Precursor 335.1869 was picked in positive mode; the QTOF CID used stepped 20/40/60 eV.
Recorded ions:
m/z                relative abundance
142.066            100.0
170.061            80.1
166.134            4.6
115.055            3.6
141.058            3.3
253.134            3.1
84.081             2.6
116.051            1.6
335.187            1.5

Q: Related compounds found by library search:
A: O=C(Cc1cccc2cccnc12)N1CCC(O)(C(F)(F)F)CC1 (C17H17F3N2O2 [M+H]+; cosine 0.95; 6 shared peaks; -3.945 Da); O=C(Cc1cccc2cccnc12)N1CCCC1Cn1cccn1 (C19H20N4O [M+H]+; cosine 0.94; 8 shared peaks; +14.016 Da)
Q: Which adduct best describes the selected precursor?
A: [M+H]+
Q: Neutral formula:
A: C20H22N4O
Q: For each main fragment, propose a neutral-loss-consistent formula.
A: 253.134 C16H17N2O+; 170.061 C11H8NO+; 166.134 C9H16N3+; 142.066 C10H8N+; 141.058 C10H7N+
Q: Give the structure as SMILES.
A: Cc1cnn(CC2CCCN2C(=O)Cc2cccc3cccnc23)c1
Q: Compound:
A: 1-{2-[(4-methyl-1H-pyrazol-1-yl)methyl]pyrrolidin-1-yl}-2-(quinolin-8-yl)ethan-1-one
